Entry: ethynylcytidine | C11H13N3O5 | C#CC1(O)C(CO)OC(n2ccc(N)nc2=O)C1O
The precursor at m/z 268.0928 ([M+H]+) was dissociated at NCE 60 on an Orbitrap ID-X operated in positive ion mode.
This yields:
ABUNDANT (> 30 %): 112.0503. LESS ABUNDANT (5–30 %): 95.0237. LOW ABUNDANCE (≤ 5 %): 69.0444.
